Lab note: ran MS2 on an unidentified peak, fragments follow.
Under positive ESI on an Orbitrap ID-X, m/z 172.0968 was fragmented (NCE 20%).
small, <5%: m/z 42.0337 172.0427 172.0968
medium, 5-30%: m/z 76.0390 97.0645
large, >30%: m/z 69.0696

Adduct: [M+H]+
Neutral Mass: 171.0895
Precursor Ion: C8H14NO3+
Fragments: 97.0645 C6H9O+, 76.0390 C2H6NO2+, 69.0696 C5H9+
Neutral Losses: C2H5NO2 (glycine) to 97.0645
Formula: C8H13NO3
Rdbe: 3
Groups: carboxylic acid; amide
Smiles: O=C(O)CNC(=O)C1CCCC1
